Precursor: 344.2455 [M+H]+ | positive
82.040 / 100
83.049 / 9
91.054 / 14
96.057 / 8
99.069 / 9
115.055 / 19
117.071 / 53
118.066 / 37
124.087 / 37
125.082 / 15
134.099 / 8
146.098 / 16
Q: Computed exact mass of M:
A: 343.2372
Q: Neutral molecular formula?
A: C19H29N5O
Q: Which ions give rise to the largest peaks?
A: 146.098 C10H12N+, 125.082 C5H9N4+, 124.087 C6H10N3+, 118.066 C8H8N+, 117.071 C9H9+, 115.055 C9H7+, 91.054 C7H7+, 82.040 C3H4N3+
Q: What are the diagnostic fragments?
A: 91.054 = benzyl/tropylium
Q: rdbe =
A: 8
Q: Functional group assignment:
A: tertiary amine; benzene ring; morpholine
Q: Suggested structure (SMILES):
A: N1(C)CCOC(CN(C)Cc2ncnn2C(C)C)C1c1ccccc1
Q: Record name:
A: methyl({[(2S,3S)-4-methyl-3-phenylmorpholin-2-yl]methyl}){[1-(propan-2-yl)-1H-1,2,4-triazol-5-yl]methyl}amine
Q: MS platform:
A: Bruker timsTOF Pro 2
Q: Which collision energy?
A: 60 eV
Q: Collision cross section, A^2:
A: 183.4
